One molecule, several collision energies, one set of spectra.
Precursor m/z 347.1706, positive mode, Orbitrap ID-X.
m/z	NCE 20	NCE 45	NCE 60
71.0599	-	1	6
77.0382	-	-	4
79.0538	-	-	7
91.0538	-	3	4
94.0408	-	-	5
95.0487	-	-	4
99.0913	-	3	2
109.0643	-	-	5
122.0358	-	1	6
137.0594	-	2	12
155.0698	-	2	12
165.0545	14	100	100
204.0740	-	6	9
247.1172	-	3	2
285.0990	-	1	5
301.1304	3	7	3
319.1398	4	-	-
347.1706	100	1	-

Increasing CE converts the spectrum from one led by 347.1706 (C17H23N4O4+) to one led by 165.0545 (C9H9O3+).
1. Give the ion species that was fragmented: [M+H]+
2. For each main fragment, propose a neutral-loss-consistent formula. 165.0545 C9H9O3+, 137.0594 C8H9O2+
3. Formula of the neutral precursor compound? C17H22N4O4
4. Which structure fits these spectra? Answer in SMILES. CCOc1ncc(NC(=O)c2ccc(OC)c(OC)c2)c(N(C)C)n1
